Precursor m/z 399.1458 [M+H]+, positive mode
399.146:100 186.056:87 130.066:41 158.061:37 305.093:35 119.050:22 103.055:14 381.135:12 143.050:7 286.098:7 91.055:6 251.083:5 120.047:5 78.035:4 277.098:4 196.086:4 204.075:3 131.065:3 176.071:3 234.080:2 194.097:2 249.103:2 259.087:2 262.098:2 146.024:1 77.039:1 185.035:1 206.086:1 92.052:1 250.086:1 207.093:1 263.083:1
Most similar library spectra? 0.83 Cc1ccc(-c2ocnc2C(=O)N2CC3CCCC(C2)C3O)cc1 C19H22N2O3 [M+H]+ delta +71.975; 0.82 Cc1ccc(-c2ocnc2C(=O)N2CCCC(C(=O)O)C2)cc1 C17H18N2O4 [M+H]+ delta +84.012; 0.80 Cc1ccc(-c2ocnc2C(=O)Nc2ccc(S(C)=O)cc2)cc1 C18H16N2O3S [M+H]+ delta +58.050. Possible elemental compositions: C23H18N4O3 (+1.6 ppm), C13H24F5N2O4P (-2.2 ppm), C23H23FO3S (+8.4 ppm); 153 CHNOPSFCl formulas within 10 ppm. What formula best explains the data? C23H18N4O3. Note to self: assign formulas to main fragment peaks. 186.056 C11H8NO2+, 158.061 C10H8NO+, 130.066 C9H8N+. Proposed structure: Cc1ccc(-c2ocnc2C(=O)Nc2cccc(C(=O)Nc3ccccn3)c2)cc1. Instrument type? Bruker timsTOF Pro 2. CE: 20/40/60 eV combined. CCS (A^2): 203.4.
